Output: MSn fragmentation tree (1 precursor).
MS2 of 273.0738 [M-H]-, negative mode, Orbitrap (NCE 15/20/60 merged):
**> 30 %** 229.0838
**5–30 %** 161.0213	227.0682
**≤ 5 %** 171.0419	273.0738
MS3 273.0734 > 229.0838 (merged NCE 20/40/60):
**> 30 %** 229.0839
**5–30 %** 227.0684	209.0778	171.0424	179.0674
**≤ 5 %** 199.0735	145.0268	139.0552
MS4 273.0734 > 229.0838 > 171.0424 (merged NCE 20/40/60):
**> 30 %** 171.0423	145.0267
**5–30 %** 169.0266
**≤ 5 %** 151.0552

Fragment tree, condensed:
C13H12F3O3- -(CO2)-> C12H12F3O- -(C3H6O)-> C9H6F3-
formula: C13H13F3O3
smiles: c1ccc(C(F)(F)F)cc1C1(C(=O)O)CCOCC1
